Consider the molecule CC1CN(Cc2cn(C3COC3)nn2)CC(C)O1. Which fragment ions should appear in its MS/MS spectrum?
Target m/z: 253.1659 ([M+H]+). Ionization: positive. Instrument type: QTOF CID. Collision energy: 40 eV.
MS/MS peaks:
70.0666 (32)
80.0496 (130)
82.0663 (42)
93.0569 (21)
94.0666 (61)
95.0756 (22)
98.0991 (96)
108.0823 (78)
109.0778 (106)
110.0971 (152)
116.1082 (72)
121.0762 (21)
123.0924 (46)
123.1035 (24)
124.0782 (37)
128.1078 (1000)
152.1068 (32)
CCS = 162.6
